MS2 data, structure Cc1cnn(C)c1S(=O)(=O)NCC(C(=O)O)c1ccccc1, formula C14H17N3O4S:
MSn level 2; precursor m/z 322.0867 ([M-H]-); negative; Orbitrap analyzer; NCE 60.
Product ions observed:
174.034:738(C5H8N3O2S-) 110.072:28 95.048:35 79.981:156(H2NO2S-) 77.965:1000(NO2S-) 61.970:26(NOS-)
